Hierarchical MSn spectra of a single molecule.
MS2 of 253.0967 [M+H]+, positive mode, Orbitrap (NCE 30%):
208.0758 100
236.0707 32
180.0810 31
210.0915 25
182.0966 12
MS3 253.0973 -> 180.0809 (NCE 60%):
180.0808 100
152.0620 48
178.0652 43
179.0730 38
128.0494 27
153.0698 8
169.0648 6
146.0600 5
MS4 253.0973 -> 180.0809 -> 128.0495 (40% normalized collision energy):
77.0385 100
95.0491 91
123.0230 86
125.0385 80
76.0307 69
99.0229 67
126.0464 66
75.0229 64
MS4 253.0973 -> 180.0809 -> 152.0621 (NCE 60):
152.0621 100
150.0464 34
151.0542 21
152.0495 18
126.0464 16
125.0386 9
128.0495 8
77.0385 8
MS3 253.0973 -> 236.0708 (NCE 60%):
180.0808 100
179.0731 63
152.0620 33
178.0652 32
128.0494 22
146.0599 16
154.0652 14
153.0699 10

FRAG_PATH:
C15H13N2O2+ -(C2H3NO2)-> C13H10N+ -(C4H4)-> C9H6N+
C15H13N2O2+ -(C2H3NO2)-> C13H10N+ -(CH2N)-> C12H8+
C15H13N2O2+ -(H3N)-> C15H10NO2+
{"formula": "C15H12N2O2", "name": "Oxcarbazepine", "smiles": "NC(=O)N1c2ccccc2CC(=O)c2ccccc21"}
